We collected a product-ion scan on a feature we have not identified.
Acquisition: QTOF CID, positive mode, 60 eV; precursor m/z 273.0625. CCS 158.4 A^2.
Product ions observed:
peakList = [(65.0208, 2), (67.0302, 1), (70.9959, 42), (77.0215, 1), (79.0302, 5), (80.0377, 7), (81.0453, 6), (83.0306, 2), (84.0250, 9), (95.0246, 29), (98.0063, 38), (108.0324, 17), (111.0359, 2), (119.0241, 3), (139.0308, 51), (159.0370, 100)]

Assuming [M+H]+, subtracting the adduct gives 273.0625 - 1.0073 = 272.0552 Da for the neutral.
Taking C10H10F2N4OS from the 39 candidates at 10 ppm (+3.3 ppm error, RDBE 7).
Fragments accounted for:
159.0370 C6H5F2N2O+, loss of C4H6N2S
139.0308 C6H4FN2O+, loss of C4H7FN2S
108.0324 C5H4N2O+, loss of C5H7F2N2S
98.0063 C4H4NS+, loss of C6H7F2N3O
95.0246 C4H3N2O+, loss of C6H8F2N2S
Fragment-to-structure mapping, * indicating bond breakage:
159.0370 *C(=O)c1ccn(CC(F)F)n1
108.0324 *Cn1ccc(C(*)=O)n1
98.0063 *Cc1cscn1
95.0246 *C(=O)c1ccn(*)n1
The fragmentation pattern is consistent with n1cscc1CNC(=O)c1ccn(CC(F)F)n1, formula C10H10F2N4OS.
